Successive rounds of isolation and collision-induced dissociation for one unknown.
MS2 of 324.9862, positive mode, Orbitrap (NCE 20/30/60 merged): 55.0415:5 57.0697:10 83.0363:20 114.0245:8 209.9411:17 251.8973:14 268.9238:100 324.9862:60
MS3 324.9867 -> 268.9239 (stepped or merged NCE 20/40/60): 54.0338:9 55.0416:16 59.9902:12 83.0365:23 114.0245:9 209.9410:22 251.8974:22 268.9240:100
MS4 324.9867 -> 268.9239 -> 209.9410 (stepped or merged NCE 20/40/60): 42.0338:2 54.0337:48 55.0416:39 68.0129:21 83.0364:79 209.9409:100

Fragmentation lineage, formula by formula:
C9H14IN2OS+ -(C4H8)-> C5H6IN2OS+ -(CHNS)-> C4H5INO+
{"adduct": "[M+H]+", "formula": "C9H13IN2OS", "name": "2-(butylsulfanyl)-5-iodo-6-methyl-4-pyrimidinol", "smiles": "CCCCSc1nc(=O)c(I)c(C)[nH]1"}
